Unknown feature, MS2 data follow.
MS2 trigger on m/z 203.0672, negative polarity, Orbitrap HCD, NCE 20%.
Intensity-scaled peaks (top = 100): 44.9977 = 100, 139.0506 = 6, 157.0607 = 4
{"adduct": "[M+HCOO]-", "formula": "C6H10N2O3", "groups": "amide; lactam; alcohol", "name": "oxiracetam", "smiles": "NC(=O)CN1CC(O)CC1=O"}
